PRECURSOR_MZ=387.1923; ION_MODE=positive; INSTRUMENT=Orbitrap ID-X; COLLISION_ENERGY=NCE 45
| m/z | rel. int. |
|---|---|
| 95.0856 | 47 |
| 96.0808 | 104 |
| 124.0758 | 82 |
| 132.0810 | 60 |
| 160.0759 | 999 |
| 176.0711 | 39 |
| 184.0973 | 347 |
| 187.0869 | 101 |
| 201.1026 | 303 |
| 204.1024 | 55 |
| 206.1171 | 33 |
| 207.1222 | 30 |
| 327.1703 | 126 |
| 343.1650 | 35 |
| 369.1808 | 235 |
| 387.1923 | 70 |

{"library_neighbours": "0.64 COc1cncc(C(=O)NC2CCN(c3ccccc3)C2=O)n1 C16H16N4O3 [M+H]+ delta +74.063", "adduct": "[M+NH4]+", "candidate_formulas": "C12H25FN5O5P (+2.0 ppm), C21H23NO5 (+2.3 ppm), C19H28FNOS2 (-3.1 ppm), C13H28ClN5O3S (-4.5 ppm), C16H24ClN5O3 (+4.6 ppm); 29 CHNOPSFCl formulas within 5 ppm", "formula": "C21H23NO5", "rdbe": "11", "class": "Organoheterocyclic compounds / Benzazepines", "smiles": "COc1cc2c(cc1O)C1(OC)Cc3ccc4c(c3C1N(C)CC2)OCO4", "name": "Fumaritridine", "reported_from": "Fumaria rostellata"}
